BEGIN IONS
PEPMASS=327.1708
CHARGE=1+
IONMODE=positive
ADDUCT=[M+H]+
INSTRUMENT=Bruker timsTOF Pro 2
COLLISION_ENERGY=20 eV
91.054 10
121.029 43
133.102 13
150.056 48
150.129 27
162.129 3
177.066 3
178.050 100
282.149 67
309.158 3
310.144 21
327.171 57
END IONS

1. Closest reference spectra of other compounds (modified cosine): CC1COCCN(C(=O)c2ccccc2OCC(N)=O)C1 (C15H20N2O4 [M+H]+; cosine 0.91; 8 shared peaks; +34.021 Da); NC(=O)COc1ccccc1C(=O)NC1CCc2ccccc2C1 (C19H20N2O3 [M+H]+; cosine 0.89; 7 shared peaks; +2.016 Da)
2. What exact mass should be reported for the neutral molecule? 326.1630
3. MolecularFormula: C19H22N2O3
4. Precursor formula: C19H23N2O3+
5. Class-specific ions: 91.054 = benzyl/tropylium
6. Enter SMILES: CCC(CNC(=O)c1ccccc1OCC(N)=O)c1ccccc1
